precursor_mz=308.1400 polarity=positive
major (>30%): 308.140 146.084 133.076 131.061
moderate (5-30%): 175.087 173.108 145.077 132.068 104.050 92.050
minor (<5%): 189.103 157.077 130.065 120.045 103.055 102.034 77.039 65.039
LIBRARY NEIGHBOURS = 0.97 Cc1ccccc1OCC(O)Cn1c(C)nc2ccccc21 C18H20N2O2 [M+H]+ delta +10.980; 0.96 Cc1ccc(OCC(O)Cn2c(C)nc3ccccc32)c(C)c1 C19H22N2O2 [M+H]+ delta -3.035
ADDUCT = [M+H]+
CANDIDATE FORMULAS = C11H17N9S (-0.1 ppm), C18H17N3O2 (+2.1 ppm), C10H18F5N3O2 (+2.6 ppm), C15H21ClF3N (+4.1 ppm), C13H17F4N3O (+6.3 ppm); 31 CHNOPSFCl formulas within 10 ppm
FORMULA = C18H17N3O2
DIAGNOSTIC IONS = 77.039 = phenyl
RDBE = 12
GROUPS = alcohol; nitrile; benzene ring; imidazole
SMILES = Cc1nc2ccccc2n1CC(O)COc1ccc(C#N)cc1
INSTRUMENT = Bruker timsTOF Pro 2
COLLISION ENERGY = 20/40/60 eV combined
CCS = 179.5
